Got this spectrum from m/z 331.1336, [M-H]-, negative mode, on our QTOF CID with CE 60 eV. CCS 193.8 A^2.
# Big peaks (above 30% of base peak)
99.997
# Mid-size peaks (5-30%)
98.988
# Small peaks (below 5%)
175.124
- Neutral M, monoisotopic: 332.1404
- Which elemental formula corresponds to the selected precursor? C17H20ClN4O-
- Can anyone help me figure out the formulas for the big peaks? 99.997 C4H3ClN-, 98.988 C4H2ClN-
- Give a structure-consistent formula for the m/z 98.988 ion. C4H2ClN-
- Precursor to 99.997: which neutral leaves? C13H17N3O
- What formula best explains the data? C17H21ClN4O
- Count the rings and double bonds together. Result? 9
- Substructure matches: amide, pyridine, piperidine, aryl chloride
- Top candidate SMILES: CC1CCN(c2ccc(CNC(=O)c3cc(Cl)c[nH]3)cn2)CC1
